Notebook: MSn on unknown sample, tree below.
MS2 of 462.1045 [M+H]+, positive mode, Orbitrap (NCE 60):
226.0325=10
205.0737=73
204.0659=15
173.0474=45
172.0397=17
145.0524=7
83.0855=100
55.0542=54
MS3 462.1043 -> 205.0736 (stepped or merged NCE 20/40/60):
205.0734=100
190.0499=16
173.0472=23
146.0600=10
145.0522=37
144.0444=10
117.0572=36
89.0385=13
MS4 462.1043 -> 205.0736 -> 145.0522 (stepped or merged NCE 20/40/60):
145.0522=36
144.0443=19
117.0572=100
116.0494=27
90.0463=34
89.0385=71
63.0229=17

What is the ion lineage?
C22H24NO6S2+ -(C11H13O3S2)-> C11H11NO3+ -(C2H4O2)-> C9H7NO+
FORMULA: C22H23NO6S2
SMILES: s1cccc1S(=O)(=O)N(C(=O)C1CCCCC1)c1ccc2oc(C)c(C(=O)OC)c2c1
